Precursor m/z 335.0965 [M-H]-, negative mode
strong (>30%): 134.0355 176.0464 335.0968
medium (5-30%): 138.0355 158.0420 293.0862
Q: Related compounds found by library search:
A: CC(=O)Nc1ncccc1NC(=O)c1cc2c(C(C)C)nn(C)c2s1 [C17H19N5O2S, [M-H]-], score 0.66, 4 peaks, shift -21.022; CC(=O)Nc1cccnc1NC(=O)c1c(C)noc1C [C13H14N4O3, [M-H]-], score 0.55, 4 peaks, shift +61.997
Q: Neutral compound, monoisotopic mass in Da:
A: 336.1034
Q: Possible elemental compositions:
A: C15H14F2N4O3 (+1.1 ppm), C18H16N4OS (-2.1 ppm), C14H24O5S2 (-8.2 ppm); 86 CHNOPSFCl formulas within 10 ppm
Q: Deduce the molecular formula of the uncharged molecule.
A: C15H14F2N4O3
Q: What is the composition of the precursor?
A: C15H13F2N4O3-
Q: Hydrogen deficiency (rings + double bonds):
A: 10
Q: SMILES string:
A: CC(=O)Nc1cccnc1NC(=O)c1oc(C2CC2)nc1C(F)F
Q: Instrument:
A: Bruker timsTOF Pro 2
Q: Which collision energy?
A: 20 eV
Q: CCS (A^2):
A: 179.4
